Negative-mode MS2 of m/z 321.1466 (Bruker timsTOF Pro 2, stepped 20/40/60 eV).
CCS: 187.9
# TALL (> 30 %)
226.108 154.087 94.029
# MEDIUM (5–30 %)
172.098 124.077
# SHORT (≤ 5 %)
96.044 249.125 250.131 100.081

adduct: [M-H]-
neutral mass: 322.1529
precursor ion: C16H21N2O5-
fragments: 226.108 C11H16NO4-, 172.098 C8H14NO3-, 154.087 C8H12NO2-, 124.077 C7H10NO-, 94.029 C5H4NO-
formula: C16H22N2O5
rdbe: 7
groups: carboxylic acid, amide, pyridine
smiles: O=C(O)CCN(C(=O)CCn1ccccc1=O)C1CCOCC1
